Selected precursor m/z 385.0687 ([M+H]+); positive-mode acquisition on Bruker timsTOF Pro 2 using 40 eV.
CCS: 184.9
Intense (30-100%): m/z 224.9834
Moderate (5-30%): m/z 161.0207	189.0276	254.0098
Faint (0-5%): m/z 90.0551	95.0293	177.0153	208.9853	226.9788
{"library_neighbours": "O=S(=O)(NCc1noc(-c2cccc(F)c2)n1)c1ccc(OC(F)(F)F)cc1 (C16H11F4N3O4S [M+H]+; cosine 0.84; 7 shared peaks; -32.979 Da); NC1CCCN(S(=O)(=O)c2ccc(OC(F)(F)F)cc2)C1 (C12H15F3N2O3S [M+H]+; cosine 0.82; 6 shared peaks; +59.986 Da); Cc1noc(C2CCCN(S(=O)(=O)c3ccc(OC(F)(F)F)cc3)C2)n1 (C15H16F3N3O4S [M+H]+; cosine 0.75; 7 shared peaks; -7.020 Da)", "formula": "C13H15F3N2O6S", "precursor_ion": "C13H16F3N2O6S+", "name": "(2S)-2-{3-[4-(trifluoromethoxy)benzenesulfonamido]propanamido}propanoic acid", "smiles": "CC(NC(=O)CCNS(=O)(=O)c1ccc(OC(F)(F)F)cc1)C(=O)O"}
